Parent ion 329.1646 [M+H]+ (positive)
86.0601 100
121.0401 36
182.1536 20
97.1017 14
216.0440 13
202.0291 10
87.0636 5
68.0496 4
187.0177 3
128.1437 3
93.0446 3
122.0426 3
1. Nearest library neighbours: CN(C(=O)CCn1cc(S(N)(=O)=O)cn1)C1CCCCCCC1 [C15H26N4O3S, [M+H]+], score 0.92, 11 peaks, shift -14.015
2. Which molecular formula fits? C14H24N4O3S
3. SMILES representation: CN(C(=O)CCn1cc(S(N)(=O)=O)cn1)C1CCCCCC1
4. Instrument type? Bruker timsTOF Pro 2
5. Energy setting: 40 eV
6. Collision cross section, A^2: 186.1
